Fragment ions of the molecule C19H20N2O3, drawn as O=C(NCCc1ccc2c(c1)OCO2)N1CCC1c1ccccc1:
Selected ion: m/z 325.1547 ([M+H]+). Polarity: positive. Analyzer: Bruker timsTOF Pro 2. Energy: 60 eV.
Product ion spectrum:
peak 65.039 4 <C5H5+>
peak 77.039 2 <C6H5+>
peak 91.054 100 <C7H7+>
peak 119.049 38 <C8H7O+>
peak 147.045 2 <C9H7O2+>
peak 149.060 17 <C9H9O2+>
Ion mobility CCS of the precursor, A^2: 172.6
